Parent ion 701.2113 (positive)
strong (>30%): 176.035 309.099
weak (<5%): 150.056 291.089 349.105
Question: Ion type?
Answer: [2M+H]+
Question: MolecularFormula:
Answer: C18H14N4O4
Question: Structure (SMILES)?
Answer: Cc1nc(-c2cccc(NC(=O)c3cccc4c3oc(=O)n4C)c2)no1
Question: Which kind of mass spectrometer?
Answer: Bruker timsTOF Pro 2
Question: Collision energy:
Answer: 60 eV
Question: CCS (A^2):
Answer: 247.2
